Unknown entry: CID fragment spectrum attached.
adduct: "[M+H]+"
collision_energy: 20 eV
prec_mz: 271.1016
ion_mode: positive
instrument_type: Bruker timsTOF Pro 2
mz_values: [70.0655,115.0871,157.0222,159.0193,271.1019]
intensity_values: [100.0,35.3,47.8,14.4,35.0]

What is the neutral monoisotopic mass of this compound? 270.0935
Which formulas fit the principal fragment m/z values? 157.0222 C8H7ClF+; 115.0871 C5H11N2O+; 70.0655 C4H8N+
Going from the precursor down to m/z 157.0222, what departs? C5H10N2O
Which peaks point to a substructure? 70.0655 = pyrrolinium (proline/pyrrolidine immonium)
Which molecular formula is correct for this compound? C13H16ClFN2O
Structure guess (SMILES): c1(Cl)ccc(C(C)NC(=O)C2CCCN2)cc1F
